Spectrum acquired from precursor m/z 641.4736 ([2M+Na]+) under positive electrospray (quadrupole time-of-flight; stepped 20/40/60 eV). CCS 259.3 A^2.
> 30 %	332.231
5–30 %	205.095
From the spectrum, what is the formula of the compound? C17H31N3O2. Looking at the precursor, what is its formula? C34H62N6NaO4+. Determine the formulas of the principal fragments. 332.231 C17H31N3NaO2+, 205.095 C9H14N2NaO2+. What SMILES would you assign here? CCN(C(=O)NCC1CCCN(C(C)=O)C1)C1CC(C)(C)C1.
